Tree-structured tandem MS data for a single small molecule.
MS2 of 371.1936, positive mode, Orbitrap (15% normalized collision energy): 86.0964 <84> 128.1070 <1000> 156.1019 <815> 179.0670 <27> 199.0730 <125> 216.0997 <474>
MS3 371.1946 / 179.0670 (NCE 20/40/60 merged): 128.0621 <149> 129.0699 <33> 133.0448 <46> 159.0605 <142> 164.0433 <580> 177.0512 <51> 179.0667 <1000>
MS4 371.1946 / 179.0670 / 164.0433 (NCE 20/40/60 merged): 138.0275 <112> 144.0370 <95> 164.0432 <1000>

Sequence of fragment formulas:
C19H26F3N2O2+, minus C8H17FN2O2 gives C11H9F2+, minus CH3 gives C10H6F2+
ADDUCT	[M+H]+
FORMULA	C19H25F3N2O2
SMILES	CCC(C)C(NC(C)=O)C(=O)NC1CC(c2ccc(C(F)(F)F)cc2)C1
